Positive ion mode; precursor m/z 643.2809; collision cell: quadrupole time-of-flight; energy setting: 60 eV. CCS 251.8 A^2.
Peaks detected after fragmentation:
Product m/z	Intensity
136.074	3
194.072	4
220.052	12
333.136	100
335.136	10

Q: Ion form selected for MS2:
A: [2M+Na]+
Q: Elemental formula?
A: C14H22N4O2S
Q: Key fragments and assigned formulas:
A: 333.136 C14H22N4NaO2S+; 220.052 C8H11N3NaOS+; 194.072 C7H13N3NaS+; 136.074 C6H11NNaO+
Q: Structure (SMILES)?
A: CC(C)(C)c1nnc(CNC(=O)NC2CC3CCC2O3)s1
